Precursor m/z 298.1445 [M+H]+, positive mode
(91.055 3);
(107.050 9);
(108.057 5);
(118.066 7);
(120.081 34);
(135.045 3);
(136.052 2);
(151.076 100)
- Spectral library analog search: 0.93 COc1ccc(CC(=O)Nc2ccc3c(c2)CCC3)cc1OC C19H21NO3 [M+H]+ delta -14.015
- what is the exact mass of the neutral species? 297.1365
- Which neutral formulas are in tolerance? C15H20FNO4 (-1.4 ppm), C18H19NO3 (+2.5 ppm), C13H28ClNS2 (+6.9 ppm), C11H24FN3OS2 (+9.2 ppm); 26 CHNOPSFCl formulas within 10 ppm
- Formula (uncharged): C18H19NO3
- What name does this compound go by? 1-(2,3-dihydro-1H-indol-1-yl)-2-(3,4-dimethoxyphenyl)ethan-1-one
- Enter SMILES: COc1ccc(CC(=O)N2CCc3ccccc32)cc1OC
- Which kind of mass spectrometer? Bruker timsTOF Pro 2
- Collision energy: 40 eV
- CCS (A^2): 174.7
